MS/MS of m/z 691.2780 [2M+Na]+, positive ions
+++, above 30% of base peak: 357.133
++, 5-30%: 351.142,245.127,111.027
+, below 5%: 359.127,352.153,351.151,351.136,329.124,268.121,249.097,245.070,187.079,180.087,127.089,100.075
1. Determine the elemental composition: C16H19FN4O3
2. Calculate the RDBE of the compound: 9
3. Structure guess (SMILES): COC1CN(C(=O)CCOc2ccccc2F)CC1c1c[nH]nn1
4. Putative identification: 3-(2-fluorophenoxy)-1-[(3S,4S)-3-methoxy-4-(1H-1,2,3-triazol-4-yl)pyrrolidin-1-yl]propan-1-one
5. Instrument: Bruker timsTOF Pro 2
6. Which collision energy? 60 eV
7. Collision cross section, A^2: 247.6
